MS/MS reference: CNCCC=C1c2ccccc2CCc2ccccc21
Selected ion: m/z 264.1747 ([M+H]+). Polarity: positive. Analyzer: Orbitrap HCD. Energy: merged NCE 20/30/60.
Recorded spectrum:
91.0542(999); 105.0699(767); 117.0700(641); 155.0857(233); 191.0858(352); 203.0859(256); 233.1329(956); 264.1750(632)
